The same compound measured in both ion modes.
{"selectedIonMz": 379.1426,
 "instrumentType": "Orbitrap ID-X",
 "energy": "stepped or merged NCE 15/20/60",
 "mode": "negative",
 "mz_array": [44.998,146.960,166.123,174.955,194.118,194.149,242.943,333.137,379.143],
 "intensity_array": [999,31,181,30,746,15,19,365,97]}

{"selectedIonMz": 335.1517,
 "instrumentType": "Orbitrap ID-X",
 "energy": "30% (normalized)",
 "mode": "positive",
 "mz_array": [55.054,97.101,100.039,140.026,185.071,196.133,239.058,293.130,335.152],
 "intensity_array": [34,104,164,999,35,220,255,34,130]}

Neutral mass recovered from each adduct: 334.1444 from 379.1426 as [M+HCOO]-; 334.1444 from 335.1517 as [M+H]+.
- What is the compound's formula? C18H23ClN2O2
- For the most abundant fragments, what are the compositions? from the [M+HCOO]- precursor, 333.137 C18H22ClN2O2-, 194.118 C11H16NO2-, 166.123 C10H16NO-
- Tentative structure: CC1CCC(NC(=O)C2CC(=O)N(c3ccc(Cl)cc3)C2)CC1
- Known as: 1-(4-chlorophenyl)-N-(4-methylcyclohexyl)-5-oxopyrrolidine-3-carboxamide
